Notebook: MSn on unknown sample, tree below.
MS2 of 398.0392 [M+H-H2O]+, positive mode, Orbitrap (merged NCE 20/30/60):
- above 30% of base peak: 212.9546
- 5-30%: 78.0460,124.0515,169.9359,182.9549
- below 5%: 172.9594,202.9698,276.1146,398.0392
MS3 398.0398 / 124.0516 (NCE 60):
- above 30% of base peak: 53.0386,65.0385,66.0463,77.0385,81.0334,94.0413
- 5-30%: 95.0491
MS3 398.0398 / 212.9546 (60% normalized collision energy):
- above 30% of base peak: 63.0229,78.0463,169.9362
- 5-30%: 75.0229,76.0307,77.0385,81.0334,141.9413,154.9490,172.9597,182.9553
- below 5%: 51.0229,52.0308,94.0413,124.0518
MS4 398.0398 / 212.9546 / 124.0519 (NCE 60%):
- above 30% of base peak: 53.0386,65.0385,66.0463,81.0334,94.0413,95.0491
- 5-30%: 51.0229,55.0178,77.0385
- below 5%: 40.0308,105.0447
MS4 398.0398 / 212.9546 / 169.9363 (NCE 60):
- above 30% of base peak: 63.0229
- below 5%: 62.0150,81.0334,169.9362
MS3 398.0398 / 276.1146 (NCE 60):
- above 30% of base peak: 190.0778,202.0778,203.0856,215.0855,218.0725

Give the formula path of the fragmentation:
C20H17BrNO3+, minus C12H11NO gives C8H6BrO2+, minus C2H3O gives C6H3BrO+
Q: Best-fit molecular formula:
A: C20H18BrNO4
Q: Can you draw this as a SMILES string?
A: COc1ccc(Br)c(C(=O)NCC(O)c2ccc(-c3ccco3)cc2)c1
